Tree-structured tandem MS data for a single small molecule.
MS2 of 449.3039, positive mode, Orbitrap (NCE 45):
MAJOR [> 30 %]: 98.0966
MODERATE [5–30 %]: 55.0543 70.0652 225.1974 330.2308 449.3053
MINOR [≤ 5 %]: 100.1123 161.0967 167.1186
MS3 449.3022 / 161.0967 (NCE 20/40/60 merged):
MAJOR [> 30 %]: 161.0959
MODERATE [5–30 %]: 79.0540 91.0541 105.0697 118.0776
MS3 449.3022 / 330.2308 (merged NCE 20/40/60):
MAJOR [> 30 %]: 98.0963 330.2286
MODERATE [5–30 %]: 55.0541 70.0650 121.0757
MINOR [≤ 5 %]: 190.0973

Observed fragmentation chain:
C26H37N6O+, minus C8H9N gives C18H28N5O+
ADDUCT: [M+H]+
FORMULA: C26H36N6O
SMILES: C(=O)(c1ccnc(N2CCNC(c3ccccc3)C2)c1)N1CCN(C2CCN(C)CC2)CC1
NAME: 1-{4-[4-(1-METHYLPIPERIDIN-4-YL)PIPERAZINE-1-CARBONYL]PYRIDIN-2-YL}-3-PHENYLPIPERAZINE
